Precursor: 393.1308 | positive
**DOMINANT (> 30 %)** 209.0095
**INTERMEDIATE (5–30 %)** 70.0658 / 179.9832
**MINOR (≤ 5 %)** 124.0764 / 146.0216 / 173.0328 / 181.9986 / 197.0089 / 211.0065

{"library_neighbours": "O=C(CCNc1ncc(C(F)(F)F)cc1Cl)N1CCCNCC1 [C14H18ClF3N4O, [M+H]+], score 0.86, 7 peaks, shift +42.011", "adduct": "[M+H]+", "candidate_formulas": "C16H20ClF3N4O2 (+2.1 ppm), C13H20F4N2O7 (+7.3 ppm), C22H18ClFN4 (+8.0 ppm), C14H28Cl2FN2O3P (+9.3 ppm); 160 CHNOPSFCl formulas within 10 ppm", "formula": "C16H20ClF3N4O2", "precursor_ion": "C16H21ClF3N4O2+", "fragments": "179.9832 C6H2ClF3N+, 70.0658 C4H8N+", "diagnostic_ions": "70.0658 = pyrrolinium (proline/pyrrolidine immonium)", "smiles": "C1CCC(C(=O)N(C)C)N1C(=O)CCNc1ncc(C(F)(F)F)cc1Cl", "instrument": "Bruker timsTOF Pro 2", "collision_energy": "60 eV", "ccs": "179.6"}
